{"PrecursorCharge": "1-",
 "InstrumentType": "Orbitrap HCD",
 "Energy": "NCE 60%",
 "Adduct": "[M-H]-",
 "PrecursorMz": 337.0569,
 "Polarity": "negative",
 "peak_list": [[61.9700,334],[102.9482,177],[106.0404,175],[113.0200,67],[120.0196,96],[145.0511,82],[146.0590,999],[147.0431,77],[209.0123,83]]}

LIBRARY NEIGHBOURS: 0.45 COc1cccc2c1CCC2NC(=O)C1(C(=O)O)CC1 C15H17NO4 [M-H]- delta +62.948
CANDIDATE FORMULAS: C7H15ClF3N6O2P (+2.1 ppm), C14H12F2N4O2S (-2.1 ppm), C10H21Cl2FN2O3S (+2.3 ppm); 50 CHNOPSFCl formulas within 5 ppm
FORMULA: C14H12F2N4O2S
FRAGMENTS: 209.0123 C7H5N4O2S-, 146.0590 C7H6N4-, 113.0200 C6H3F2-, 61.9700 NOS-
GROUPS: sulfonamide; benzene ring; pyrazole; pyrimidine; aryl fluoride
SMILES: Cc1cc2ncc(NS(=O)(=O)Cc3cc(F)ccc3F)cn2n1
